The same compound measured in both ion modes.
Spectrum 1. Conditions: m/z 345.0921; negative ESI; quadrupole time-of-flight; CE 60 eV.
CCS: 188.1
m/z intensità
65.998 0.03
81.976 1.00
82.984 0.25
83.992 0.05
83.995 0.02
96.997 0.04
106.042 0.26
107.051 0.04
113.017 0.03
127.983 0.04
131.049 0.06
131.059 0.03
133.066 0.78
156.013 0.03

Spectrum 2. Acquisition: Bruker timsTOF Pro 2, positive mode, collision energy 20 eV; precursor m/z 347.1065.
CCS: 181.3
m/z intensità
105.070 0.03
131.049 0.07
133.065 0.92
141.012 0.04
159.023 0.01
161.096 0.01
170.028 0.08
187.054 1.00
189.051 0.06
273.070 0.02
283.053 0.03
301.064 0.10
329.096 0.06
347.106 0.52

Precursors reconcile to 346.0994 from 345.0921 as [M-H]-, 346.0992 from 347.1065 as [M+H]+.
Molecular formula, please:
C17H18N2O4S
Fragmentation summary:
from the [M+H]+ precursor, 329.096 C17H17N2O3S+, 301.064 C15H13N2O3S+, 170.028 C7H8NO2S+, 133.065 C9H9O+, 131.049 C9H7O+
Inferred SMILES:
CCOC(=O)c1csc(CNC(=O)C2CCOc3ccccc32)n1
